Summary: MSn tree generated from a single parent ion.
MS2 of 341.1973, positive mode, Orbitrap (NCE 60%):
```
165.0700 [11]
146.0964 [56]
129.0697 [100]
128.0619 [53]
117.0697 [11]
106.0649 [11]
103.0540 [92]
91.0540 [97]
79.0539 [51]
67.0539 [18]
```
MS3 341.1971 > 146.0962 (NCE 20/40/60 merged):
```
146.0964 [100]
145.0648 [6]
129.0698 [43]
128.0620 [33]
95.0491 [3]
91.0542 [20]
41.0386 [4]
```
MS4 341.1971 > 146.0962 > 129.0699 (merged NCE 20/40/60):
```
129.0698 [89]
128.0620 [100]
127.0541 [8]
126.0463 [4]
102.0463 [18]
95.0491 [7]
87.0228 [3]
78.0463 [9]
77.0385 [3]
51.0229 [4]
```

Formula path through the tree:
C19H25N4O2+ -(C9H13N3O2)-> C10H12N+ -(H3N)-> C10H9+
1. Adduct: [M+H]+
2. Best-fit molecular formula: C19H24N4O2
3. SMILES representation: O=C(NC1CC1)C(c1ccccc1)n1cc(C2(O)CCCCC2)nn1
